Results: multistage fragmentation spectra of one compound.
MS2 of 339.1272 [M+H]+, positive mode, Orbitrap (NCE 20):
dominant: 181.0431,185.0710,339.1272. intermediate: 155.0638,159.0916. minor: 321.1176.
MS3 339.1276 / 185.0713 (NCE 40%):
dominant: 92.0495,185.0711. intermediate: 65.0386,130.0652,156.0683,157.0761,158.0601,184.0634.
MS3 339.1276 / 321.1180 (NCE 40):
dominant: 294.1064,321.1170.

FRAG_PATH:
C18H19N4OS+, minus C7H10N2S gives C11H9N2O+
C18H19N4OS+, minus H2O gives C18H17N4S+
1. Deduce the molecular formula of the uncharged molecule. C18H18N4OS
2. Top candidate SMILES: O=C(Nc1nc2c(s1)CCCC2)c1cccn1Cc1ccncc1
